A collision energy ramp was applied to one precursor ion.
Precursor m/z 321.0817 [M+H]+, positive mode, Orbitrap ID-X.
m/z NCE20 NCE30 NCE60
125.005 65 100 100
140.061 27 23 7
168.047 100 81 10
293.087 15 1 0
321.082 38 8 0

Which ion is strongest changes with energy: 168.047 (C8H10NOS+) at the low end, 125.005 (C6H5OS+) at the high end.
fragments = 293.087 C13H14FN4OS+; 168.047 C8H10NOS+; 140.061 C6H7FN3+; 125.005 C6H5OS+
formula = C14H13FN4O2S
smiles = Cc1csc(C(=O)N2CCN(c3ncc(F)cn3)C(=O)C2)c1
